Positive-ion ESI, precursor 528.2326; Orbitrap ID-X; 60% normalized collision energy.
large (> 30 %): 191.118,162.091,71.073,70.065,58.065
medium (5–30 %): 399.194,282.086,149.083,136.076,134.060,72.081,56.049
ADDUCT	[M+H]+
FORMULA	C26H28F3N7O2
FRAGMENTS	191.118 C11H15N2O+, 70.065 C4H8N+, 58.065 C3H8N+
RDBE	15
SMILES	COc1cc(N2CCN(C)CC2)ccc1Nc1ncc2c(n1)N(C)c1ccccc1C(=O)N2CC(F)(F)F
NAME	DCLK1-IN-1
